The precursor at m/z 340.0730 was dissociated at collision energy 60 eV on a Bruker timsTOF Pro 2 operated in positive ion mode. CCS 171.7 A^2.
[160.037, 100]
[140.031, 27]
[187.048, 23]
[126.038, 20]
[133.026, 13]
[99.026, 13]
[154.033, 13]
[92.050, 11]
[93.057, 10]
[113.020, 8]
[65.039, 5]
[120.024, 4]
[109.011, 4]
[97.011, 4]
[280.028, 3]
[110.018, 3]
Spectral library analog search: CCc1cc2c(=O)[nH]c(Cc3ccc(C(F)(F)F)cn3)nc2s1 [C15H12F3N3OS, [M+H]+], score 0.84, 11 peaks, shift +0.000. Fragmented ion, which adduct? [M+H]+. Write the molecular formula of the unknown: C15H12F3N3OS. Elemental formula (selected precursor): C15H13F3N3OS+. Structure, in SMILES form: Cc1sc2nc(Cc3ccc(C(F)(F)F)cn3)[nH]c(=O)c2c1C.
